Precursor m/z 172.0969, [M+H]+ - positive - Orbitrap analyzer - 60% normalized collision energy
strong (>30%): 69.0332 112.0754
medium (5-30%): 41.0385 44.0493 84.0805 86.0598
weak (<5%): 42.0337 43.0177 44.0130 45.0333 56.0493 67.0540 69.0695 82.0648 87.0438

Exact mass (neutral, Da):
171.0895
Identify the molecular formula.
C8H13NO3
Canonical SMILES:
CC(CC(=O)O)N1CCCC1=O
Q: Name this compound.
3-(2-oxopyrrolidin-1-yl)butanoic acid
